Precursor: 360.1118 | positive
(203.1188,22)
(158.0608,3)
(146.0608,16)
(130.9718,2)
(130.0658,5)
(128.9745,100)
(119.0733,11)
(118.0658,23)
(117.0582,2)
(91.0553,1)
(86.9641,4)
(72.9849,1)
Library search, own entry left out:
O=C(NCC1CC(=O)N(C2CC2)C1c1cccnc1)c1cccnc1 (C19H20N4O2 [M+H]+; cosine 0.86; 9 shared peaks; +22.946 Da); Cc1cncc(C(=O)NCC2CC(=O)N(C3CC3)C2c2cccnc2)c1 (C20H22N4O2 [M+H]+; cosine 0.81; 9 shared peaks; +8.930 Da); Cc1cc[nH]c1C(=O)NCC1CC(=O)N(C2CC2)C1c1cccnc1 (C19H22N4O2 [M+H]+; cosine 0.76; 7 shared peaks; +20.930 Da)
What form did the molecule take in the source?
[M+H]+
Chemical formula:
C18H18ClN3O3
Any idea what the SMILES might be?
O=C(NCC1CC(=O)N(C2CC2)C1c1cccnc1)c1ccoc1Cl
Which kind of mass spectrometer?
Bruker timsTOF Pro 2
Which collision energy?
40 eV
CCS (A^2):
186.2
